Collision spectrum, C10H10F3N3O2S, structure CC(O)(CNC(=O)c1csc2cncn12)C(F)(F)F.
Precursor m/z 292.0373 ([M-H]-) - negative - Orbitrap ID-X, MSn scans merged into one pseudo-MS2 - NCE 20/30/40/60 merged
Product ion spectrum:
# mz	relative abundance
123.0022	1.00
98.0247	0.44
99.0023	0.39
57.9756	0.33
41.9984	0.31
70.0297	0.26
68.9956	0.25
81.9756	0.16
